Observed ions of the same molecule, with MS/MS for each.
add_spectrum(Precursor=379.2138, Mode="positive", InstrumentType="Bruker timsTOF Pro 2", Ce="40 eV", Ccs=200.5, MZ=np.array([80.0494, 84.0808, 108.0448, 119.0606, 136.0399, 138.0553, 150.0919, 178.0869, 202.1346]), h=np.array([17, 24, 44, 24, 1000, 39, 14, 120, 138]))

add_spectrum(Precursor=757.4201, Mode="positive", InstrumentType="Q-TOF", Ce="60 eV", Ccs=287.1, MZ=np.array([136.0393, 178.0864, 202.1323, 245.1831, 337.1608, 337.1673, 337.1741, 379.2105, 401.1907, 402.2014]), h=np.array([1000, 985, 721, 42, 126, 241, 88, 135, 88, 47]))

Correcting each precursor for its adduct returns 378.2065 from 379.2138 as [M+H]+; 378.2064 from 757.4201 as [2M+H]+.
{"formula": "C22H26N4O2", "fragments": "from the [M+H]+ precursor, 202.1346 C12H16N3+; 178.0869 C10H12NO2+; 138.0553 C7H8NO2+; 136.0399 C7H6NO2+; 108.0448 C6H6NO+", "smiles": "CCCOc1nc(C)ccc1C(=O)N1CCC(c2c[nH]c3ncccc23)CC1"}
